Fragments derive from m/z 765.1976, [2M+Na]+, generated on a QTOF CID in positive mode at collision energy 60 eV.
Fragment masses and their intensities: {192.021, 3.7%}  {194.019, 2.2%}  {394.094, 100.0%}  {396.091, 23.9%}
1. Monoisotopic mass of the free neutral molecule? 371.1037
2. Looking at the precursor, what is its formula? C38H36Cl2N6NaO6+
3. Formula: C19H18ClN3O3
4. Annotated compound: 3-chloro-N-(5-acetamido-2-methoxyphenyl)-1-methyl-1H-indole-2-carboxamide
5. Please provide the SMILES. COc1ccc(NC(C)=O)cc1NC(=O)c1c(Cl)c2ccccc2n1C
